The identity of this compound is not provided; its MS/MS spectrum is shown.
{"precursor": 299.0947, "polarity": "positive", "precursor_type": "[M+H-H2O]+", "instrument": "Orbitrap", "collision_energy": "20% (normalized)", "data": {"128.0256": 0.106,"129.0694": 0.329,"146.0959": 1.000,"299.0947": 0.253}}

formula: C17H17ClN2O2
smiles: O=C(NCC1(O)CCc2ccccc21)Nc1ccccc1Cl
